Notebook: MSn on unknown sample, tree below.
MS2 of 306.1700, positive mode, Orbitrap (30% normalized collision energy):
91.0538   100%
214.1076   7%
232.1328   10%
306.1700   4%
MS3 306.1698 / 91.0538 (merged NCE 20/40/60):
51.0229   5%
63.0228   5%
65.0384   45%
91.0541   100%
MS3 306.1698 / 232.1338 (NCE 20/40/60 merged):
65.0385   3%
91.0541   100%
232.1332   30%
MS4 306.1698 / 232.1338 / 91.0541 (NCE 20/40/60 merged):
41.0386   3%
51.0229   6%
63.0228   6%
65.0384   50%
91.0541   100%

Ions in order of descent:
C17H24NO4+, minus C10H17NO4 gives C7H7+
C17H24NO4+, minus C3H6O2 gives C14H18NO2+, minus C7H11NO2 gives C7H7+
{"adduct": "[M+H]+", "formula": "C17H23NO4", "name": "diethyl (2R,5R)-1-benzylpyrrolidine-2,5-dicarboxylate", "smiles": "c1cccc(CN2C(C(=O)OCC)CCC2C(=O)OCC)c1"}
